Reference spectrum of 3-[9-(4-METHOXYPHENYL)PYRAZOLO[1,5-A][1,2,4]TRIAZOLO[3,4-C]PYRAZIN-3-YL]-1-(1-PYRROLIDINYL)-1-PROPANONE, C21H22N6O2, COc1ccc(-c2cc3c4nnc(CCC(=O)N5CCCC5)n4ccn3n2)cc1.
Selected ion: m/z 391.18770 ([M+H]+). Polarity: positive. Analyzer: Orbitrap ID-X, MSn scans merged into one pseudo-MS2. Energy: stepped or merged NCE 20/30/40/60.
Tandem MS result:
#Ion m/z;I(rel)
320.11404;100
278.10364;100
391.18745;46
207.07902;13
117.04454;9
223.06138;8
292.11936;6
206.07119;5
263.07993;5
249.10074;4
235.08520;4
235.07405;4
195.06630;3
238.08480;3
90.03368;3
77.03844;2
